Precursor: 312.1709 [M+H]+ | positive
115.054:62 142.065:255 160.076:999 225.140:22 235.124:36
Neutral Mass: 311.1634
Formula: C18H21N3O2
Precursor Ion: C18H22N3O2+
Fragments: 235.124 C16H15N2+; 142.065 C10H8N+
Smiles: CNC(=O)C1(NC(=O)c2cc(C)c3ccccc3n2)CCCC1
Instrument: Orbitrap ID-X
Collision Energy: 60% (normalized)
